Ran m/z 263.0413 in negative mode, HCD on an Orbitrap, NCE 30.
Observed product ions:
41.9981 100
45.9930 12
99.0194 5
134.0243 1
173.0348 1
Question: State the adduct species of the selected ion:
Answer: [M-H]-
Question: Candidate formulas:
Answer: C13H13ClN2S (-0.8 ppm), C5H8F4N4O4 (+1.5 ppm), C7H14F2O6S (+2.5 ppm), C10H8N4O5 (-3.4 ppm), C9H14FN2O2PS (-4.5 ppm); 18 CHNOPSFCl formulas within 5 ppm
Question: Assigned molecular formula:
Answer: C10H8N4O5
Question: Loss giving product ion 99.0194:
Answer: C7H4N2O3
Question: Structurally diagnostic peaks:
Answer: 41.9981 = cyanate
Question: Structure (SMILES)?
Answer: C(=Cc1ccc([N+](=O)[O-])o1)C=NN1CC(=O)NC1=O
Question: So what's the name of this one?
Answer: Furagin
